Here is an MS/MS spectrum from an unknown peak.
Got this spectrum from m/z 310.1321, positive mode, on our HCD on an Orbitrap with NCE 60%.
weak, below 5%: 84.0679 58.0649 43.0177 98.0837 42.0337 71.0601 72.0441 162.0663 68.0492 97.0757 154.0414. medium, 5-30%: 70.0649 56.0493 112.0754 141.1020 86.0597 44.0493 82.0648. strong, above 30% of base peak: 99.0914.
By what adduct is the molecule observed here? [M+H]+. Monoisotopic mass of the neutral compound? 309.1244. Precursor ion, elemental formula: C15H21ClN3O2+. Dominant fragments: 141.1020 C7H13N2O+, 112.0754 C6H10NO+, 99.0914 C5H11N2+, 86.0597 C4H8NO+, 82.0648 C5H8N+, 70.0649 C4H8N+, 56.0493 C3H6N+, 44.0493 C2H6N+. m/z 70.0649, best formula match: C4H8N+. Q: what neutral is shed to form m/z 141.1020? C8H8ClNO. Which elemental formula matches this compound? C15H20ClN3O2. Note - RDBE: 7. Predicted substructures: amide, tertiary amine, benzene ring, piperazine, aryl chloride. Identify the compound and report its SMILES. CC(=O)N1CCN(CC(=O)Nc2cc(Cl)ccc2C)CC1.
